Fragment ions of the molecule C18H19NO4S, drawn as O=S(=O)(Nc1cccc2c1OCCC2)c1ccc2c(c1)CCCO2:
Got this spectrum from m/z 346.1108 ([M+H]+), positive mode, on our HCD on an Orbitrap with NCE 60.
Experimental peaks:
peak_mz: 93.0569, 104.0616, 106.0647, 121.0518, 131.0487, 134.0596, 148.0752, 149.0830
int: 9, 2, 3, 99, 3, 22, 2, 100
label: C6H7N+, C8H8+, C7H8N+, C7H7NO+, C9H7O+, C8H8NO+, C9H10NO+, C9H11NO+
